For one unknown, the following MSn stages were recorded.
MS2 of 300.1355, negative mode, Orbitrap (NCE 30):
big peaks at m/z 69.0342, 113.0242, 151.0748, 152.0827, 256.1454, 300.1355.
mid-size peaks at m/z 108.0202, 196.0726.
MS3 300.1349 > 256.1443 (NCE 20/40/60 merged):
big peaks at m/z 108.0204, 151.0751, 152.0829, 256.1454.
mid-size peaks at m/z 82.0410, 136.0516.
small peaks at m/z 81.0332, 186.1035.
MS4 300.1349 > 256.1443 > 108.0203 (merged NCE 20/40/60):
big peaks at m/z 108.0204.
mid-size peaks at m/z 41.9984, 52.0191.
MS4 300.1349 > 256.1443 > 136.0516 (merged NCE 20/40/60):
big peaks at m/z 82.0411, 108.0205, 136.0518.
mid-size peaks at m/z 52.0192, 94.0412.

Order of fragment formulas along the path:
C16H18N3O3- -(CO2)-> C15H18N3O- -(C11H16)-> C4H2N3O-
C16H18N3O3- -(CO2)-> C15H18N3O- -(C9H12)-> C6H6N3O-
ADDUCT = [M-H]-
FORMULA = C16H19N3O3
SMILES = Cc1ccccc1Cn1ccc(NC(=O)CCCC(=O)O)n1
